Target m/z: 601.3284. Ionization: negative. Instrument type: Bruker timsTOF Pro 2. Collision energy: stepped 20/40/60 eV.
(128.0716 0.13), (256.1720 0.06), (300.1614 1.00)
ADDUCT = [2M-H]-
NEUTRAL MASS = 301.1678
FORMULA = C18H23NO3
FRAGMENTS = 300.1614 C18H22NO3-, 256.1720 C17H22NO-, 128.0716 C6H10NO2-
SMILES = CC1(C(=O)O)CCN(C(=O)CC2CCc3ccccc3C2)C1
